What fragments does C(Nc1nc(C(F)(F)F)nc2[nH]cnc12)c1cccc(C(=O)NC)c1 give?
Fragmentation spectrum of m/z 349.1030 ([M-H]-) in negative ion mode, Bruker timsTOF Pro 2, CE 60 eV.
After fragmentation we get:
Large, >30%	132.0316 [C5H2N5-]	201.0255
Medium, 5-30%	66.0083
Small, <5%	105.0199
Collision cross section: 185.0
